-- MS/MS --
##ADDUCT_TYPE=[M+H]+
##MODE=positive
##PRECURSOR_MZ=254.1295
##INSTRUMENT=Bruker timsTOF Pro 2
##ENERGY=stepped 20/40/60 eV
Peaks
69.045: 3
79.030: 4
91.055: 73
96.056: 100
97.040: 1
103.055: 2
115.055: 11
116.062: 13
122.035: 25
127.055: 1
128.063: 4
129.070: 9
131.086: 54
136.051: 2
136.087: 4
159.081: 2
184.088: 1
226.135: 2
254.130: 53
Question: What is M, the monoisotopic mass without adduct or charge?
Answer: 253.1215
Question: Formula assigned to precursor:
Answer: C15H16N3O+
Question: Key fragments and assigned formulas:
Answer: 136.087 C7H10N3+; 131.086 C10H11+; 129.070 C10H9+; 122.035 C5H4N3O+; 116.062 C9H8+; 115.055 C9H7+; 96.056 C4H6N3+; 91.055 C7H7+
Question: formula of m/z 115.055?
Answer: C9H7+
Question: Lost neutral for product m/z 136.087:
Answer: C8H6O
Question: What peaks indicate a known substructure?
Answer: 91.055 = benzyl/tropylium
Question: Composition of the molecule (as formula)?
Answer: C15H15N3O
Question: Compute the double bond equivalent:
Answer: 10
Question: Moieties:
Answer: amide, benzene ring
Question: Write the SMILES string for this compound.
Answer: O=C(Nc1cnccn1)C(c1ccccc1)C1CC1
